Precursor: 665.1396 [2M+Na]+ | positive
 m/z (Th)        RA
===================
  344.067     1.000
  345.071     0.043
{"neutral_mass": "321.0759", "formula": "C12H14F3N3O2S", "precursor_ion": "C24H28F6N6NaO4S2+", "instrument": "Bruker timsTOF Pro 2", "collision_energy": "40 eV", "ccs": "223.9"}
